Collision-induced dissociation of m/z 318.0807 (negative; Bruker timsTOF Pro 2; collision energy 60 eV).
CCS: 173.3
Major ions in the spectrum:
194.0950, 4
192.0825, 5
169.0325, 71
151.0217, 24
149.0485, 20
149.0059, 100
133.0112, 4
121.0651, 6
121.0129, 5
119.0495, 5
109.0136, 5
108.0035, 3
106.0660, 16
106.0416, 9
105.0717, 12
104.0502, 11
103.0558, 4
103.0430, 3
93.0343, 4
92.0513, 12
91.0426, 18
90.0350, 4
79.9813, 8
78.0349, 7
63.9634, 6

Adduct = [M-H]-
Precursor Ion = C16H16NO4S-
Formula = C16H17NO4S
Smiles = CCc1ccccc1S(=O)(=O)Nc1ccc(CC(=O)O)cc1
